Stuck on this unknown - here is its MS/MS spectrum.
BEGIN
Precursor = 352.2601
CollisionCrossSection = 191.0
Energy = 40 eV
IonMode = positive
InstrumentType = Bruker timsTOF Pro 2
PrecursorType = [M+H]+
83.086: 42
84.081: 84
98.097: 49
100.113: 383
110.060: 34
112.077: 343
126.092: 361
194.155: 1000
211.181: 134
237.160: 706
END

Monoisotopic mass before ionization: 351.2522
Proposed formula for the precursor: C19H34N3O3+
m/z 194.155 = C12H20NO+
Molecular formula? C19H33N3O3
Rings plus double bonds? 5
Structure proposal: O=C(NC1CCC(O)CC1)N1CCC(C(=O)N2CCCCCC2)CC1
